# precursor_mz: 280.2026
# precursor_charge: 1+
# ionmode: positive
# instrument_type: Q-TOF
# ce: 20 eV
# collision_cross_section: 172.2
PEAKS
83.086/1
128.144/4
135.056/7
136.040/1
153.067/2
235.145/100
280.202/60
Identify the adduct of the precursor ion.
[M+H]+
What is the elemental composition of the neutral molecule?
C15H25N3O2
Can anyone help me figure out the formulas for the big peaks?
235.145 C13H19N2O2+, 135.056 C7H7N2O+, 128.144 C8H18N+
From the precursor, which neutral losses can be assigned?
C2H7N (dimethylamine or ethylamine) to 235.145
Suggested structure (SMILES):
Cc1cc(O)nc(C(=O)NC(CC(C)C)CN(C)C)c1
